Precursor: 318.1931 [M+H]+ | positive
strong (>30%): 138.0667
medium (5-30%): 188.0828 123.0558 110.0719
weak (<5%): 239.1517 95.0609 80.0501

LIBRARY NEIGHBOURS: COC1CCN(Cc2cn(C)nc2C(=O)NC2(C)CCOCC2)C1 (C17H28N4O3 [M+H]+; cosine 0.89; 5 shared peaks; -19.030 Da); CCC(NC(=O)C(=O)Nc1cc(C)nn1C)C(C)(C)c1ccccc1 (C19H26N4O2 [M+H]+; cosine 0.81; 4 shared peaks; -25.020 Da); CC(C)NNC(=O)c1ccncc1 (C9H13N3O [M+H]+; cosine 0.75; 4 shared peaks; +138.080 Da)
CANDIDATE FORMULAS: C16H23N5O2 (+2.0 ppm), C14H28N3O3P (-3.2 ppm), C16H31NOS2 (+3.5 ppm), C13H27N5O2S (-8.6 ppm); 15 CHNOPSFCl formulas within 10 ppm
FORMULA: C16H23N5O2
SMILES: COC1CCN(Cc2cn(C)nc2C(=O)NCc2ccc[nH]2)C1
INSTRUMENT: Bruker timsTOF Pro 2
COLLISION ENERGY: 40 eV
CCS: 177.3
